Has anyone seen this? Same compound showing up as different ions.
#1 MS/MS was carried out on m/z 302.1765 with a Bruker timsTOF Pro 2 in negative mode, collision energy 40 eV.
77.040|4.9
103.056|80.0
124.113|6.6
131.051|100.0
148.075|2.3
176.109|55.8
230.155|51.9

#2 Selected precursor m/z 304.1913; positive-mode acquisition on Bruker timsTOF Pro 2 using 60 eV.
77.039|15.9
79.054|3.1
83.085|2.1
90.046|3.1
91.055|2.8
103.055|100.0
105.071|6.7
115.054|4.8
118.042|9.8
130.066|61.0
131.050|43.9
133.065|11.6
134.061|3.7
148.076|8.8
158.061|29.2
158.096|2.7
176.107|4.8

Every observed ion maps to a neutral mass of 303.1838 from 302.1765 as [M-H]-, 303.1840 from 304.1913 as [M+H]+.
Q: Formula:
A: C18H25NO3
Q: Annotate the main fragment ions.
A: from the [M-H]- precursor, 230.155 C15H20NO-; 176.109 C11H14NO-; 131.051 C9H7O-; 124.113 C8H14N-; 103.056 C8H7-
Q: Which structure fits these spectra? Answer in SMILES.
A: CCN(C(=O)CCc1ccccc1C(=O)O)C1CCCCC1
